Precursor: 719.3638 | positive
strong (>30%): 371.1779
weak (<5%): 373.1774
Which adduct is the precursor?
[2M+Na]+
What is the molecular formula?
C19H28N2O2S
Instrument:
Bruker timsTOF Pro 2
Energy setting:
20/40/60 eV combined
CCS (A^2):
266.7
